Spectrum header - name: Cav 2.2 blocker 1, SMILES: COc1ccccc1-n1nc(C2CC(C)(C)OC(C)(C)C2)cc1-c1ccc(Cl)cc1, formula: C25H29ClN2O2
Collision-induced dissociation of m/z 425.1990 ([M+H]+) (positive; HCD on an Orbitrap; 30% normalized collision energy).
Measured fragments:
# HIGH, above 30% of base peak
351.1258 [C21H20ClN2O+]
# MID, 5-30%
311.0949 [C18H16ClN2O+], 407.1888 [C25H28ClN2O+], 425.2009 [C25H30ClN2O2+]
